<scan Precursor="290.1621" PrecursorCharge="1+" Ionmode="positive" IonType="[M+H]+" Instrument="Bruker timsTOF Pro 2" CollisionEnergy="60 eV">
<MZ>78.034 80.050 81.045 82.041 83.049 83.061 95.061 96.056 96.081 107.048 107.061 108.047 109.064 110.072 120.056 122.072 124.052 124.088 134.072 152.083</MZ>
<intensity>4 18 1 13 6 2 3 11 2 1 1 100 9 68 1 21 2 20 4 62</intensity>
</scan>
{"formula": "C14H19N5O2", "smiles": "O1CCC(c2ncn[nH]2)C1CN(C)C(=O)c1c[nH]cc1C"}
